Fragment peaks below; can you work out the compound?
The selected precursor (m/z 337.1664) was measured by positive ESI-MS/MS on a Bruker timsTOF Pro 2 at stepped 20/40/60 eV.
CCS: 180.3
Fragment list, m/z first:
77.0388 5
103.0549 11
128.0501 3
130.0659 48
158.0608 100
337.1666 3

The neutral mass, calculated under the [M+H]+ assumption, is 337.1664 - 1.0073 = 336.1591 Da.
Mass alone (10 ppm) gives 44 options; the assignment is C19H20N4O2, error +1.5 ppm, RDBE 12.
Reading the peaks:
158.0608 C10H8NO+, loss of C9H13N3O
130.0659 C9H8N+, loss of C10H13N3O2
128.0501 C9H6N+, loss of C10H15N3O2
77.0388 C6H5+, loss of C13H16N4O2; phenyl
For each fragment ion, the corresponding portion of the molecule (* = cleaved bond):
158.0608 *C(=O)c1cccc2c1ccn2C
130.0659 *c1cccc2c1ccn2C
128.0501 *c1cccc2c1ccn2C
Everything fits Cn1ccc2c(C(=O)N3CCCC3c3noc(C4CC4)n3)cccc21, a C19H20N4O2 molecule.
